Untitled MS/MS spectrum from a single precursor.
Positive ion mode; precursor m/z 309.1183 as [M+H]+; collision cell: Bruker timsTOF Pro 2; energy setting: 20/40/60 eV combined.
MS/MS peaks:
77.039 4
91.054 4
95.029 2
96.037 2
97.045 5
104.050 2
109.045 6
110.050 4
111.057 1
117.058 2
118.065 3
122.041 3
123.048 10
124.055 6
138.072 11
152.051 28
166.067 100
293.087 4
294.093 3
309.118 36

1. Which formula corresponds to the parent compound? C14H17FN4OS
2. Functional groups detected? amide; aniline nitrogen; benzene ring; aryl fluoride
3. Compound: 4-(dimethylamino)-3-fluoro-N-[5-(propan-2-yl)-1,3,4-thiadiazol-2-yl]benzamide
4. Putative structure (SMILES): CC(C)c1nnc(NC(=O)c2ccc(N(C)C)c(F)c2)s1
